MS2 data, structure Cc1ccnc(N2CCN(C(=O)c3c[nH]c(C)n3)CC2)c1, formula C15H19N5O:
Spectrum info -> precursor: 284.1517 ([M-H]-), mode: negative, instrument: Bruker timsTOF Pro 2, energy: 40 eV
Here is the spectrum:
81.046; 100 | 106.041; 3 | 107.062; 76 | 108.046; 3 | 133.076; 6 | 150.067; 11 | 176.081; 2 | 176.119; 6 | 215.094; 2 | 258.134; 4 | 284.151; 4
